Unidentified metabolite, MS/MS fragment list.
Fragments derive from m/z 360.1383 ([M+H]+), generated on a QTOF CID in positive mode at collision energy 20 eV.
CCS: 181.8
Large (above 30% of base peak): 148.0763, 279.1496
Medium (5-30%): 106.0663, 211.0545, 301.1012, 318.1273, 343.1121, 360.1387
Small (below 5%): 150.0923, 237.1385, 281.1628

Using [M+H]+, the arithmetic 360.1383 - 1.0073 gives 359.1310 Da for M.
Exam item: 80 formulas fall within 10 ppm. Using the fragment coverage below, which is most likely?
C18H21N3O3S +1.8 ppm, 95%
C14H20F2N5O2P -3.5 ppm, 89%
C12H22N7O2PS +4.7 ppm, 94%
The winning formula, C18H21N3O3S, shows a +1.8 ppm deviation and RDBE 10.
Breaking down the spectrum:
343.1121 C18H19N2O3S+, loss of ammonia (H3N)
318.1273 C16H20N3O2S+, loss of ketene (C2H2O)
301.1012 C16H17N2O2S+, loss of C2H5NO
279.1496 C18H19N2O+, loss of H3NO2S
148.0763 C9H10NO+, loss of C9H12N2O2S
106.0663 C7H8N+, loss of C11H14N2O3S
Formula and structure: C18H21N3O3S; CC(=O)Nc1cccc(CN2CCCc3ccc(S(N)(=O)=O)cc32)c1
